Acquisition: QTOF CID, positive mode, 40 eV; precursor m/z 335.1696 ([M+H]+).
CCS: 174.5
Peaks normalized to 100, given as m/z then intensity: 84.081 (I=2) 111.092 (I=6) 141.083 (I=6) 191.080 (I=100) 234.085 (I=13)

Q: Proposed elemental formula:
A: C14H21F3N4O2
Q: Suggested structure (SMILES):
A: Cc1nn(C)c(C)c1C(NC(=O)NCC1(CO)CC1)C(F)(F)F
